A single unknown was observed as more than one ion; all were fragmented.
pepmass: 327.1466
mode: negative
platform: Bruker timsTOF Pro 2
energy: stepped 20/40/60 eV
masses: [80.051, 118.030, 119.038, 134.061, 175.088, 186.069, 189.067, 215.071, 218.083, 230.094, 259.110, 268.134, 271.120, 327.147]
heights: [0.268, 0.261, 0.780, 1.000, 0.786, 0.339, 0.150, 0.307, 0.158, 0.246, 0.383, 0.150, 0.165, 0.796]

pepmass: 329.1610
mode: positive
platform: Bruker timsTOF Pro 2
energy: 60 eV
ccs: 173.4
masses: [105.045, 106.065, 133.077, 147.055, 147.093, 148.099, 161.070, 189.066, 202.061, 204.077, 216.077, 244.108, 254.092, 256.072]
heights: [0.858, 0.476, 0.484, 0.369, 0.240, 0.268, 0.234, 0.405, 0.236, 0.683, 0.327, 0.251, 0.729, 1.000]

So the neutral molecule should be 328.1539 from 327.1466 as [M-H]-; 328.1537 from 329.1610 as [M+H]+.
Q: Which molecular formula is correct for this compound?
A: C17H20N4O3
Q: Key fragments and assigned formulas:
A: from the [M-H]- precursor, 271.120 C14H15N4O2-; 186.069 C10H8N3O-; 175.088 C10H11N2O-; 118.030 C7H4NO-; 80.051 C5H6N-
Q: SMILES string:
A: CCc1onc(C)c1NC(=O)c1cc(C(C)C)nc2onc(C)c12
